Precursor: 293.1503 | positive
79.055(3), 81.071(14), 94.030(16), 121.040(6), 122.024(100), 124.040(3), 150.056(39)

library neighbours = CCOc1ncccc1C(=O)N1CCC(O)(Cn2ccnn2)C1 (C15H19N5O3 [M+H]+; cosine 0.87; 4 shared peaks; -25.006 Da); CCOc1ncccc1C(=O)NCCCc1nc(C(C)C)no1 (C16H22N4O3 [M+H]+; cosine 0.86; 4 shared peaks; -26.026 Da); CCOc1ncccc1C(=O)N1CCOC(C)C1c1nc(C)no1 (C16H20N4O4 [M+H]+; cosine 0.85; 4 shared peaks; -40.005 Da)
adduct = [M+H]+
formula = C15H20N2O4
smiles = CCOc1ncccc1C(=O)NC1CCC(C(=O)O)CC1
name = 4-(2-ethoxypyridine-3-amido)cyclohexane-1-carboxylic acid
instrument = Bruker timsTOF Pro 2
collision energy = 40 eV
ccs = 173.4
